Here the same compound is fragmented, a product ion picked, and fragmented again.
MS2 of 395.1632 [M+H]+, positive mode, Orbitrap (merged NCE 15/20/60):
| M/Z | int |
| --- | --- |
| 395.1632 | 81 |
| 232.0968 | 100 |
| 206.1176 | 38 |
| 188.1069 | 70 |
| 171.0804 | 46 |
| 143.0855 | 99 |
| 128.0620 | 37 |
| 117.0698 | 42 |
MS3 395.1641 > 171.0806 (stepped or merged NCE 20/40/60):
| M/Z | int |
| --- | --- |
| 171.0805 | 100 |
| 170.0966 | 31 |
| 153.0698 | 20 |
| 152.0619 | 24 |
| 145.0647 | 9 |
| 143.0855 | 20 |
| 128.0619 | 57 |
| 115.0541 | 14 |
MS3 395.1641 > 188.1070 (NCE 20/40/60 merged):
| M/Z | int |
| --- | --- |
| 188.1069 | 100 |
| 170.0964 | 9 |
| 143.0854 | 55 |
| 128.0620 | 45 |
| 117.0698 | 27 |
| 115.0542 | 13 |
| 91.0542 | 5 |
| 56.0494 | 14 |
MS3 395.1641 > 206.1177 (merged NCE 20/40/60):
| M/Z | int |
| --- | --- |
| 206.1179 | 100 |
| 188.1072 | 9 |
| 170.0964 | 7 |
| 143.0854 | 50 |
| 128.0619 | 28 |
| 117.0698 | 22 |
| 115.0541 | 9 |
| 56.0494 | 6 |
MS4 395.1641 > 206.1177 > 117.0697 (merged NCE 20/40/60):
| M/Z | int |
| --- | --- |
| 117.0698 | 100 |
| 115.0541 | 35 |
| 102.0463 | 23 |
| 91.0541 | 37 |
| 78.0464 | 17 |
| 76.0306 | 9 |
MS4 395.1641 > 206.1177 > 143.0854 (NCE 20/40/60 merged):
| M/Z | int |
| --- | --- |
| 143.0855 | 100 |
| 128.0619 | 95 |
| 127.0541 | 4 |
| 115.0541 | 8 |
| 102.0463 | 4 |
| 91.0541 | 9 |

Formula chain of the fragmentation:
C19H27N2O5S+ -(C7H16N2O4S)-> C12H11O+
C19H27N2O5S+ -(C7H13NO4S)-> C12H14NO+
C19H27N2O5S+ -(C7H11NO3S)-> C12H16NO2+ -(C3H7NO2)-> C9H9+
C19H27N2O5S+ -(C7H11NO3S)-> C12H16NO2+ -(CH5NO2)-> C11H11+
formula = C19H26N2O5S
smiles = O=C(O)c1ccccc1C1CCN(C(=O)NCC2CCCCS2(=O)=O)CC1
